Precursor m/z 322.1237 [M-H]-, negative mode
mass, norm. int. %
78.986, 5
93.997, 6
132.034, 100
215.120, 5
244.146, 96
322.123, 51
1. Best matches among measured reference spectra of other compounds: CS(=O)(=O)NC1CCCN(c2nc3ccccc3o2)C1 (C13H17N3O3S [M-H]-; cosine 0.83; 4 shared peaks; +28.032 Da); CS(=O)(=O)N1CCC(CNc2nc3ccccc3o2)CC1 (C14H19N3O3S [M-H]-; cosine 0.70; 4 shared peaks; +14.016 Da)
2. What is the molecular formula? C15H21N3O3S
3. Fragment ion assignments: 244.146 C14H18N3O-, 215.120 C13H15N2O-, 132.034 C7H4N2O-, 93.997 CH4NO2S-, 78.986 CH3O2S-
4. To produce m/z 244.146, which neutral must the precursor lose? CH2O2S
5. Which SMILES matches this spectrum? CS(=O)(=O)NCCC1CCCCN1c1nc2ccccc2o1
6. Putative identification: N-{2-[1-(1,3-benzoxazol-2-yl)piperidin-2-yl]ethyl}methanesulfonamide
7. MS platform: Bruker timsTOF Pro 2
8. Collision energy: stepped 20/40/60 eV
9. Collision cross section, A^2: 183.4
